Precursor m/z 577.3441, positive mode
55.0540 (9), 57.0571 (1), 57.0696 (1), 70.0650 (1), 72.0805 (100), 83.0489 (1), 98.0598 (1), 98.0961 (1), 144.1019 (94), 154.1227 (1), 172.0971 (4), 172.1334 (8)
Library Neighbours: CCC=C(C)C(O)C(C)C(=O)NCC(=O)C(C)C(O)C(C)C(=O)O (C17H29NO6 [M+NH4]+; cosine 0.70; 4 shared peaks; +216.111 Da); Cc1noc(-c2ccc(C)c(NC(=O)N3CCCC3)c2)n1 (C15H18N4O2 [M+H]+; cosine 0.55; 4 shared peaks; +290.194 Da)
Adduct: [M+NH4]+
Neutral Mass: 559.3105
Candidate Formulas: C27H44ClF2N5O3 (+0.4 ppm), C26H45N3O10 (-0.4 ppm), C36H38FN5 (-1.5 ppm), C24H50NO11P (-3.3 ppm), C21H47FN7O5PS (+3.9 ppm); 105 CHNOPSFCl formulas within 5 ppm
Formula: C26H45N3O10
Precursor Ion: C26H49N4O10+
Fragments: 172.1334 C9H18NO2+, 172.0971 C8H14NO3+, 144.1019 C7H14NO2+, 72.0805 C4H10N+, 55.0540 C4H7+
Class: Depsipeptides
Groups: carboxylic acid, ester, amide, alcohol
Smiles: CC(O)C(=O)NC(C(=O)OC(C(=O)NC(C(=O)OC(C)C(=O)NC(C(=O)O)C(C)C)C(C)C)C(C)C)C(C)C
Instrument: Orbitrap ID-X
Collision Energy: NCE 60%
